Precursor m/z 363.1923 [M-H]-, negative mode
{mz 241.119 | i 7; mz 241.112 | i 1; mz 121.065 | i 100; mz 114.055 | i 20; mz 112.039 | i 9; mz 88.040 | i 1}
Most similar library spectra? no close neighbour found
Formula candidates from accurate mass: C19H28N2O5 (-0.7 ppm), C19H34ClFOS (-2.0 ppm), C13H29N6O4P (+2.2 ppm); 44 CHNOPSFCl formulas within 10 ppm
What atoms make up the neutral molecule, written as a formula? C19H28N2O5
Proposed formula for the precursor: C19H27N2O5-
Top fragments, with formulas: 241.119 C11H17N2O4-; 121.065 C8H9O-; 114.055 C5H8NO2-; 112.039 C5H6NO2-
Name: 2-[({4-[3-(2,4-dimethylphenoxy)propanoyl]morpholin-2-yl}methyl)(methyl)amino]acetic acid
Structure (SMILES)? Cc1ccc(OCCC(=O)N2CCOC(CN(C)CC(=O)O)C2)c(C)c1
Instrument: Bruker timsTOF Pro 2
Energy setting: 40 eV
Collision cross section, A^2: 211.7
